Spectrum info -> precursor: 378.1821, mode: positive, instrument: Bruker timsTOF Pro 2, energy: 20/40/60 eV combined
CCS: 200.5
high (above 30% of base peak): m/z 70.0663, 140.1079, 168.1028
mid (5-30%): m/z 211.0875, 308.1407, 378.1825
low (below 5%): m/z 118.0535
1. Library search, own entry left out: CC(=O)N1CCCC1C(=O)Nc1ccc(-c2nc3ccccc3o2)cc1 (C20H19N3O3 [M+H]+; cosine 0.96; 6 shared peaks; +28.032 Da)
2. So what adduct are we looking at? [M+H]+
3. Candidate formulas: C22H23N3O3 (+2.3 ppm), C15H28FN5OS2 (+7.7 ppm), C16H28FN3O4S (-9.6 ppm); 73 CHNOPSFCl formulas within 10 ppm
4. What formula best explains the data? C22H23N3O3
5. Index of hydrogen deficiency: 13
6. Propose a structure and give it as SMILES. CCCC(=O)N1CCCC1C(=O)Nc1ccc(-c2nc3ccccc3o2)cc1
